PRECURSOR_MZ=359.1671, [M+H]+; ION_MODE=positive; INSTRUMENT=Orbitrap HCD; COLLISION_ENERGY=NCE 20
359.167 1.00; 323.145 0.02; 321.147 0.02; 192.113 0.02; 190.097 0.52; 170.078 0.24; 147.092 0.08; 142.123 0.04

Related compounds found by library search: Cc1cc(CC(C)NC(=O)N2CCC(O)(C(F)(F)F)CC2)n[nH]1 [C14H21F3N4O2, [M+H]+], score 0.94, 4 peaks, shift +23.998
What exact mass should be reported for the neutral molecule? 358.1605
Neutral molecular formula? C19H20F2N4O
Compound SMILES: O=C(NCCc1cnc(C2CC2)nc1)N1CCc2c(F)ccc(F)c2C1
